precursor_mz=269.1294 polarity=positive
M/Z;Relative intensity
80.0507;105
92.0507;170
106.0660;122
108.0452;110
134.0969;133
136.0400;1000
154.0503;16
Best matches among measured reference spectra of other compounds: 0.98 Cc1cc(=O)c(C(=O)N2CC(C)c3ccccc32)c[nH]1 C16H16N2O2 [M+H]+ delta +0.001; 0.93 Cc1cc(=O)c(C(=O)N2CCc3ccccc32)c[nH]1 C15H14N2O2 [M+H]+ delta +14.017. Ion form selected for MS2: [M+H]+. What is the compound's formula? C16H16N2O2. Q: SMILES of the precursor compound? Cc1cc(=O)c(C(=O)N2CCCc3ccccc32)c[nH]1. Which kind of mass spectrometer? Bruker timsTOF Pro 2. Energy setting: 40 eV.
